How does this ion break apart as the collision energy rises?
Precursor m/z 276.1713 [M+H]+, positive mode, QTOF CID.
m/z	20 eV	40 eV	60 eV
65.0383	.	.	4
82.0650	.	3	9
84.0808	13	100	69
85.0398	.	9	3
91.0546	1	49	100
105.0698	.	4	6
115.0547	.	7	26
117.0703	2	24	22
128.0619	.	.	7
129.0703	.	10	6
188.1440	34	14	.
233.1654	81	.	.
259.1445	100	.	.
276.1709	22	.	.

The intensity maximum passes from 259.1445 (C15H19N2O2+) at low energy to 91.0546 (C7H7+) at high energy.
Formula	C15H21N3O2
Smiles	NC(=O)NC(=O)CN1CCCC1CCc1ccccc1
